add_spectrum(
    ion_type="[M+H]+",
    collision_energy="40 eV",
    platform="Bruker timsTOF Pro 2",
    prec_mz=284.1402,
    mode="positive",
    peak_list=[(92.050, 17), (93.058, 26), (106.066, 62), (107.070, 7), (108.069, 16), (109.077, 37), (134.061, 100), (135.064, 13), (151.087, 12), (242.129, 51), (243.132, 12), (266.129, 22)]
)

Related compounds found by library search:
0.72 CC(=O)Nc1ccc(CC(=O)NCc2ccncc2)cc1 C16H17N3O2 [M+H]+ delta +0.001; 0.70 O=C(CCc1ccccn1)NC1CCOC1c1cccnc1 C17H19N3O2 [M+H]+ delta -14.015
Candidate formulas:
C10H23Cl2N5 (-0.5 ppm), C16H17N3O2 (+3.0 ppm), C13H21ClF3N (+5.2 ppm), C12H23ClFNO3 (-7.5 ppm), C9H14FN9O (+8.4 ppm); 20 CHNOPSFCl formulas within 10 ppm
Determine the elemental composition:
C16H17N3O2
Precursor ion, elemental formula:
C16H18N3O2+
Output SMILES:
CC(=O)Nc1ccc(NC(=O)CCc2cccnc2)cc1
What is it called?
N-(4-acetamidophenyl)-3-(pyridin-3-yl)propanamide
